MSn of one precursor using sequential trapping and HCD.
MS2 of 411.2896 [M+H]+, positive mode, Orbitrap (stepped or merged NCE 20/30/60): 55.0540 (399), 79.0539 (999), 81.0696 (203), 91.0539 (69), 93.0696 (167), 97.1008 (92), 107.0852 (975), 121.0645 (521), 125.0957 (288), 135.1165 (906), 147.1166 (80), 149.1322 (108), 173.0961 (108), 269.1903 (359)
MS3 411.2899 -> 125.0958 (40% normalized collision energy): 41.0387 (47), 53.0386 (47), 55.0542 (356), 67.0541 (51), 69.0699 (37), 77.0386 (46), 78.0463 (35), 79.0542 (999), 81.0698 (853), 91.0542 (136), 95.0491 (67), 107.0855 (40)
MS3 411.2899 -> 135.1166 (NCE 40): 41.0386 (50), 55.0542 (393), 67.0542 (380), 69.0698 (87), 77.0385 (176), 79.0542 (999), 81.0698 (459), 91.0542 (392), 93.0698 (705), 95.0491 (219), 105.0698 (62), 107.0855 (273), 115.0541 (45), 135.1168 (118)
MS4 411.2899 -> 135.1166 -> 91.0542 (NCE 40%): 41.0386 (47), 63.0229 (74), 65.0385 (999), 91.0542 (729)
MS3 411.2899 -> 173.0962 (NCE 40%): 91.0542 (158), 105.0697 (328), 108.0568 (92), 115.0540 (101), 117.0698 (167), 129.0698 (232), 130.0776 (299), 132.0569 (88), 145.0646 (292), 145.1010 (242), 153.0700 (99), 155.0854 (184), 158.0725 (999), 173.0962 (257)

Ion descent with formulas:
C27H39O3+ -(C19H26O2)-> C8H13O+
C27H39O3+ -(C17H24O3)-> C10H15+ -(C3H8)-> C7H7+
C27H39O3+ -(C15H26O2)-> C12H13O+
FORMULA: C27H38O3
CLASS: Lipids and lipid-like molecules > Steroids and steroid derivatives > Steroid esters
SMILES: CC12C=CC(=O)C=C1CCC1C2CCC2(C)C(OC(=O)CCC3CCCC3)CCC12
NAME: Boldenone Cypionate
